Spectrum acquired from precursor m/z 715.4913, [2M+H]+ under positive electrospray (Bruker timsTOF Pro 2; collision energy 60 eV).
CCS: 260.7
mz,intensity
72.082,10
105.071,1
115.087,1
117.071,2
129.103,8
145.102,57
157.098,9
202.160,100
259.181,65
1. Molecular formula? C21H31N3O2
2. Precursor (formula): C42H63N6O4+
3. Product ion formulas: 259.181 C16H23N2O+; 202.160 C14H20N+; 157.098 C7H13N2O2+; 145.102 C11H13+; 72.082 C4H10N+
4. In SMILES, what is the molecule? Cc1ccccc1C1CC(N(C(=O)CNC(=O)C(N)C(C)C)C2CC2)C1
